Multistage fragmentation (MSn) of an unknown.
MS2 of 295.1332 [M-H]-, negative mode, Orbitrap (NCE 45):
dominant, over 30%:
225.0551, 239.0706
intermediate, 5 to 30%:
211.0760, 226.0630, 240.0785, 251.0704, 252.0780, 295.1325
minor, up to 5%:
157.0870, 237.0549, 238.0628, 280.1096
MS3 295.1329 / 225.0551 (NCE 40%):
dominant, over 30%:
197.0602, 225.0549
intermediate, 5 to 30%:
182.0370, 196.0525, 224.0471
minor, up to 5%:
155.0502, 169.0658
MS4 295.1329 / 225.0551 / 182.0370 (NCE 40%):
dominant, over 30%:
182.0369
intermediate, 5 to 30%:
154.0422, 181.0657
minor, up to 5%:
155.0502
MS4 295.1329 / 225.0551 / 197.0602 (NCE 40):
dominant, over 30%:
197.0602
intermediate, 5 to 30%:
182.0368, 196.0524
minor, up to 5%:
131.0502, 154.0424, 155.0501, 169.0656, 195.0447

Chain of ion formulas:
C19H19O3-, minus C5H10 gives C14H9O3-, minus C2H3O gives C12H6O2-
C19H19O3-, minus C5H10 gives C14H9O3-, minus CO gives C13H9O2-
- Composition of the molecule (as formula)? C19H20O3
- What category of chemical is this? Organoheterocyclic compounds > Benzofurans > Dibenzofurans
- Resolved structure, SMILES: Oc1cc2oc3cc(C)cc(O)c3c2c(C)c1CC=C(C)C
